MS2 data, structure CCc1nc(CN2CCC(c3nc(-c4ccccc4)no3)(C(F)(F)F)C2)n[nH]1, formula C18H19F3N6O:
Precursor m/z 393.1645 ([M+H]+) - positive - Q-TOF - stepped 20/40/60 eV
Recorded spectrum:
77.0386 7
89.0198 5
109.0262 8
110.0716 31
118.0467 4
131.0608 43
137.0214 16
138.0530 5
146.0417 11
150.0530 11
166.0482 10
227.1105 6
275.1118 46
296.1007 26
393.1649 100
CCS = 187.0
